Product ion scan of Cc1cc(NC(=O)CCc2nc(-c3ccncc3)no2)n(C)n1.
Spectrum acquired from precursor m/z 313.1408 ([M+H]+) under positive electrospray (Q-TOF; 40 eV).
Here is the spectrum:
95.0606 29
97.0637 7
112.0868 100
113.0729 7
120.0507 7
120.0552 49
121.0304 5
138.0674 6
148.0867 6
149.0235 19
149.0259 12
166.0974 7
174.0676 22
194.0933 6
202.0608 12
